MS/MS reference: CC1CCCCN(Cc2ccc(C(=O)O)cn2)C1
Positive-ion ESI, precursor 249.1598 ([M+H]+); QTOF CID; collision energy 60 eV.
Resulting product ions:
No.	m/z	RA
1	137.048	46
2	136.040	29
3	126.128	100
4	124.040	21
5	118.030	11
6	108.044	55
7	96.081	15
8	92.050	12
9	84.082	42
10	81.070	10
11	80.050	27
12	78.034	22
